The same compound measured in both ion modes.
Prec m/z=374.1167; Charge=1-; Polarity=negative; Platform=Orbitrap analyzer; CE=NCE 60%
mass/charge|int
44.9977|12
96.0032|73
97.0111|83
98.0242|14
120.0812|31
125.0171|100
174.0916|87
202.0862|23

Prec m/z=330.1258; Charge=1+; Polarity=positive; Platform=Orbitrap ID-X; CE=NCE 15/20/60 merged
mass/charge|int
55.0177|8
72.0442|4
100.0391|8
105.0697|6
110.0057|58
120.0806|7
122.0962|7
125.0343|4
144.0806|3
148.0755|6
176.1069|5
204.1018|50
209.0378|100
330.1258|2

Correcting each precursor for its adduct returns 329.1185 from 374.1167 as [M+HCOO]-; 329.1185 from 330.1258 as [M+H]+.
What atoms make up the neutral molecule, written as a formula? C17H19N3O2S. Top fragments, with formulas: from the [M+H]+ precursor, 209.0378 C9H9N2O2S+, 204.1018 C12H14NO2+, 110.0057 C5H4NS+, 100.0391 C4H6NO2+, 55.0177 C3H3O+. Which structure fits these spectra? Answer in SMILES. Cc1ccc(NC(=O)CCC(=O)NN=Cc2cccs2)cc1C.
